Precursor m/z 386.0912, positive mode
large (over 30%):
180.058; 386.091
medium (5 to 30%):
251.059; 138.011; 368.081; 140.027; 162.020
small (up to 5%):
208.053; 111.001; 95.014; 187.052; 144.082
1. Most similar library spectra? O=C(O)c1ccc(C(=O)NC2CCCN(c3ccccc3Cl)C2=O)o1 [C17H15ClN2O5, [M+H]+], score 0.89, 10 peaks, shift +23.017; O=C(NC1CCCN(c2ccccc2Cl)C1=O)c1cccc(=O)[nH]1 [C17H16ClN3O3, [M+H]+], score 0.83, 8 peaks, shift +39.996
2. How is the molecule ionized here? [M+H]+
3. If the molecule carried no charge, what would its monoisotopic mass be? 385.0829
4. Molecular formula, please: C19H16ClN3O4
5. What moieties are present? amide; lactam; benzene ring; furan; aryl chloride
6. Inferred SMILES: O=C(NC1CCCN(c2ccccc2Cl)C1=O)c1cc(-c2ccco2)on1
7. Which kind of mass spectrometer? Bruker timsTOF Pro 2
8. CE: stepped 20/40/60 eV
9. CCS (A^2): 190.3
